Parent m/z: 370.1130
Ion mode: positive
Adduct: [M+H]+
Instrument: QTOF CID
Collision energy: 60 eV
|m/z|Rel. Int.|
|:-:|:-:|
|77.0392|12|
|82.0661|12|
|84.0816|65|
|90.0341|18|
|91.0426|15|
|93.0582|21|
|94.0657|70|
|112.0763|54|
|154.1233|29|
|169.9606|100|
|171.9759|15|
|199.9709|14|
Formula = C16H24BrN3O2
Smiles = CC(C)N1CCC(C(=O)NCc2cc(Br)cnc2OC)CC1
